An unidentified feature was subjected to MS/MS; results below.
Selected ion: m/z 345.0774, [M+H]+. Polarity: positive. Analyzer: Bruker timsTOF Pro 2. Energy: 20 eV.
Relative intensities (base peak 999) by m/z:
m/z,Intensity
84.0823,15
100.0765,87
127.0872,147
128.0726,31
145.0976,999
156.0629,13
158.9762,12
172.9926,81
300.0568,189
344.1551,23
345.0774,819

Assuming [M+H]+, what neutral mass results? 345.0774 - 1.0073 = 344.0701 Da.
119 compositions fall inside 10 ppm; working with C15H18Cl2N2O3 (+2.0 ppm; RDBE 7).
Taking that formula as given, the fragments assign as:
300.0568 C14H16Cl2NO2+, loss of formamide (or NH3 + CO) (CH3NO)
172.9926 C8H7Cl2+, loss of C7H12N2O3
145.0976 C6H13N2O2+, loss of C9H6Cl2O
127.0872 C6H11N2O+, loss of C9H8Cl2O2
100.0765 C5H10NO+, loss of C10H9Cl2NO2
Hit: 1-[3-(2,4-dichlorophenyl)propanoyl]-3-hydroxypiperidine-3-carboxamide, C15H18Cl2N2O3, O=C(N)C1(O)CCCN(C(=O)CCc2ccc(Cl)cc2Cl)C1
